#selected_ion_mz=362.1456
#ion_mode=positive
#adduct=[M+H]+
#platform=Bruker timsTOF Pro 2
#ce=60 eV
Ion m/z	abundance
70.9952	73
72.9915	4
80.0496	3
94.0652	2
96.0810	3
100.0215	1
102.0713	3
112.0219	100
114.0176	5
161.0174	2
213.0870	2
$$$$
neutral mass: 361.1373
precursor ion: C17H21FN5OS+
fragments: 112.0219 C5H6NS+, 80.0496 C5H6N+
formula: C17H20FN5OS
rdbe: 10
groups: amide, tertiary amine, nitrile, pyrrolidine, thiazole
smiles: C1(CN(C)C(=O)c2cc(C#N)c[nH]2)CC(F)CN1Cc1csc(C)n1
